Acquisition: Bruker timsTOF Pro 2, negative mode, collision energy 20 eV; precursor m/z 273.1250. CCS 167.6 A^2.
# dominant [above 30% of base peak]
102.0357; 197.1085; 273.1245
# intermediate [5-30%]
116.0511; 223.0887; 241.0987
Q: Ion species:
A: [M-H]-
Q: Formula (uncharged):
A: C15H18N2O3
Q: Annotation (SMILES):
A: COCC1(C(=O)O)CCCN1Cc1cccc(C#N)c1
